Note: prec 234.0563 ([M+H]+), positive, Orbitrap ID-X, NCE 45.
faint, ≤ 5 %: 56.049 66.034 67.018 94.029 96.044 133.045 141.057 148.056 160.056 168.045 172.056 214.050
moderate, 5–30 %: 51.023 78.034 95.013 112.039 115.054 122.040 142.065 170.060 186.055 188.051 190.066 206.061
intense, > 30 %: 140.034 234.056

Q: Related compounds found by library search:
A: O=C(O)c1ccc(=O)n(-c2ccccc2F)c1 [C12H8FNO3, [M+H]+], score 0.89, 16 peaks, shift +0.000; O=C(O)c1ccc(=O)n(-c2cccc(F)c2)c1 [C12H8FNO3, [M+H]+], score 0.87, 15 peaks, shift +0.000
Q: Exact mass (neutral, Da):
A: 233.0488
Q: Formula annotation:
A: C12H8FNO3
Q: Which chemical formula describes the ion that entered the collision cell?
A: C12H9FNO3+
Q: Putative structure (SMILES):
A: O=C(O)c1ccc(Oc2ccccc2F)nc1
